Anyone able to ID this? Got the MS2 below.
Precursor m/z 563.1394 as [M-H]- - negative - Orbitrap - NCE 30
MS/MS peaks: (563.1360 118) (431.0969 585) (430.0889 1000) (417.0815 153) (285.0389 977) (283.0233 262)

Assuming [M-H]-, what neutral mass results? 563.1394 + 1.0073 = 564.1467 Da.
Entry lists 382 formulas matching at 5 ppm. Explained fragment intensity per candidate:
C31H24N4O5S -0.1 ppm, 100%
C23H20N10O8 +0.2 ppm, 100%
C27H29FO10S +0.2 ppm, 100%
C26H28O14 -2.2 ppm, 100%
Fragment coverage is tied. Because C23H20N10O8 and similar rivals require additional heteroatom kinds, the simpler C26H28O14 is chosen (-2.2 ppm; RDBE 13).
Sub-formulas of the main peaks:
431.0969 C21H19O10-, loss of an anhydropentose (C5H8O4)
430.0889 C21H18O10-, loss of C5H9O4
417.0815 C20H17O10-, loss of an anhydro-deoxyhexose (C6H10O4)
285.0389 C15H9O6-, loss of C11H18O8
283.0233 C15H7O6-, loss of C11H20O8
Bond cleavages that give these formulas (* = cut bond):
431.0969 *Oc1c(-c2ccc(O)cc2)oc2cc(OC3OC(C)C(O)C(O)C3O)cc(O)c2c1=O
430.0889 *Oc1c(-c2ccc(O)cc2)oc2cc(OC3OC(C)C(O)C(O)C3O)cc(O)c2c1=O
417.0815 *Oc1cc(O)c2c(=O)c(OC3OCC(O)C(O)C3O)c(-c3ccc(O)cc3)oc2c1
285.0389 *Oc1cc(O)c2c(=O)c(O*)c(-c3ccc(O)cc3)oc2c1
The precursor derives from Kaenpferol 3-xyloside 7-rhamnoside (C26H28O14), SMILES CC1OC(Oc2cc(O)c3c(=O)c(OC4OCC(O)C(O)C4O)c(-c4ccc(O)cc4)oc3c2)C(O)C(O)C1O.
NP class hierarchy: Shikimates and Phenylpropanoids; Flavonoids
